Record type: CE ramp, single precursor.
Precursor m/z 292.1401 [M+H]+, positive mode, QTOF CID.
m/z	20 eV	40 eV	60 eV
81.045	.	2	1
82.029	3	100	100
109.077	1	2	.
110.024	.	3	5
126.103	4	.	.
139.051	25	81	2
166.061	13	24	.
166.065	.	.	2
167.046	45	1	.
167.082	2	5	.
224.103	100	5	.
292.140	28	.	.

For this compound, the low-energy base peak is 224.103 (C10H14N3O3+) and the high-energy base peak is 82.029 (C4H4NO+).
Key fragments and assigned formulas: 224.103 C10H14N3O3+; 167.046 C7H7N2O3+; 166.061 C7H8N3O2+; 139.051 C6H7N2O2+; 82.029 C4H4NO+. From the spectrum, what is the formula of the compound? C13H17N5O3. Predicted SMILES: CC(Cn1cccn1)NC(=O)Cn1ccc(=O)n(C)c1=O. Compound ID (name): 2-(3-methyl-2,4-dioxo-1,2,3,4-tetrahydropyrimidin-1-yl)-N-[1-(1H-pyrazol-1-yl)propan-2-yl]acetamide.
